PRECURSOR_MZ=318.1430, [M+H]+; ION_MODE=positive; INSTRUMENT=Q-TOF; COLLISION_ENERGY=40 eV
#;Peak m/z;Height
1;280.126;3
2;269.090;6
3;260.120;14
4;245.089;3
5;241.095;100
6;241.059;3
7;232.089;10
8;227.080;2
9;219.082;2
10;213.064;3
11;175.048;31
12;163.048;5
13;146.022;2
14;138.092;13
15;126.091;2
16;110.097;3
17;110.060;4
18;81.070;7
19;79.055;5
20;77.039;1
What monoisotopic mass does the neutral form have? 317.1351
Precursor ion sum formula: C14H19F3N3O2+
Dominant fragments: 269.090 C13H12F3N2O+, 241.095 C12H12F3N2+, 175.048 C7H6F3N2+, 138.092 C8H12NO+, 81.070 C6H9+
Assignment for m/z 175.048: C7H6F3N2+
Precursor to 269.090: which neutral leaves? CH7NO
From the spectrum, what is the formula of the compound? C14H18F3N3O2
Double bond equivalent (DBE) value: 6
Substructure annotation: amide, alcohol, aniline nitrogen, pyridine, piperidine, trifluoromethyl
Write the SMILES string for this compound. CNC(=O)CC1(O)CCCN(c2ccc(C(F)(F)F)cn2)C1
